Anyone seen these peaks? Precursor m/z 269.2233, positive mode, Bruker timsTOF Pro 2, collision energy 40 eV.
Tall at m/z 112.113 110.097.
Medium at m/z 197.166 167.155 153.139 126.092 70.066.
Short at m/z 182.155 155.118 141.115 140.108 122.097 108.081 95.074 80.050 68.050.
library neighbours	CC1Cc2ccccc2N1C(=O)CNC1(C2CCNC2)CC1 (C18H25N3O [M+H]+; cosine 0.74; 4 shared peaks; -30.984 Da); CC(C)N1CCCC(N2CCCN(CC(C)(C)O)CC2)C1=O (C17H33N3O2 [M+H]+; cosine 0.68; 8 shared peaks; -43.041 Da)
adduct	[M+H]+
formula	C15H28N2O2
fragments	197.166 C11H21N2O+, 182.155 C11H20NO+, 167.155 C10H19N2+, 153.139 C9H17N2+, 126.092 C7H12NO+, 112.113 C7H14N+, 110.097 C7H12N+, 70.066 C4H8N+
neutral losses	C4H9NO (morpholine) to 182.155
smiles	CC1CN(C2CCCN(C(C)C)C2=O)C(C)(C)CO1
